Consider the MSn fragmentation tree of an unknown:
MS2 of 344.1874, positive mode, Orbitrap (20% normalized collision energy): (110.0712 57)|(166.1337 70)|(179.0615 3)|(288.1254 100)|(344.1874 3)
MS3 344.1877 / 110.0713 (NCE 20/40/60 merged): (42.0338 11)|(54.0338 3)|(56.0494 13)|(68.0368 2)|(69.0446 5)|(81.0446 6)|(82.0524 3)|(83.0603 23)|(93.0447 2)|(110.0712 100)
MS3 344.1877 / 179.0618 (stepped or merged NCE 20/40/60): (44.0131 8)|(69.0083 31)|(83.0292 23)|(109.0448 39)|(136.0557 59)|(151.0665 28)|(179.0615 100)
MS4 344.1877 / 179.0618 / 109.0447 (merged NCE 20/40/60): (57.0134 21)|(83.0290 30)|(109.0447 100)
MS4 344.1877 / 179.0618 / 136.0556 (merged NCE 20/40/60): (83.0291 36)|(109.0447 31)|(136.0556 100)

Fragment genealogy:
C18H23FN5O+, minus C13H15FN2O gives C5H8N3+
C18H23FN5O+, minus C9H15N3 gives C9H8FN2O+, minus C2H2N2O gives C7H6F+
C18H23FN5O+, minus C9H15N3 gives C9H8FN2O+, minus CHNO gives C8H7FN+
Q: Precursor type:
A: [M+H]+
Q: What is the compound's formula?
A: C18H22FN5O
Q: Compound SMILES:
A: Cc1cc(-c2noc(C(C)Nc3cnn(C(C)(C)C)c3)n2)ccc1F
